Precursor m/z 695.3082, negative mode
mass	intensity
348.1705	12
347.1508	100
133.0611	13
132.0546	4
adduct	[2M-H]-
formula	C20H20N4O2
fragments	347.1508 C20H19N4O2-
instrument	Bruker timsTOF Pro 2
collision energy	60 eV
ccs	262.4
